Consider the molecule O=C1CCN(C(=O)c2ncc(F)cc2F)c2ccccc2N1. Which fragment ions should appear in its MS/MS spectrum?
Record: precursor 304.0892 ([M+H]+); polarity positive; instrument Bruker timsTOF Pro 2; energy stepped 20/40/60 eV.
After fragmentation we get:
{(232.0686,100);(304.0896,66);(114.0154,17);(244.0680,16);(262.0791,11);(92.0497,10);(145.0763,6);(142.0104,5);(286.0789,4);(212.0626,4);(231.0609,3);(250.0791,3);(119.0605,3);(116.0309,3);(65.0387,3);(185.0513,2)}
